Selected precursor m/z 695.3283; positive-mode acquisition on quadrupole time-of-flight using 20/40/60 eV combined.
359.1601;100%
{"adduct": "[2M+Na]+", "neutral_mass": "336.1699", "formula": "C18H20N6O"}
